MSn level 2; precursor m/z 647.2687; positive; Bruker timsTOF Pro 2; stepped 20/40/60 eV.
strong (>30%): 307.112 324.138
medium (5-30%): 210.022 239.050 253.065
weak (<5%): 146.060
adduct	[2M+H]+
formula	C15H21N3O3S
groups	lactam, primary amine, sulfonamide, benzene ring, piperidine
smiles	CC1CC(N)CCN1S(=O)(=O)c1ccc2c(c1)C(=O)NCC2
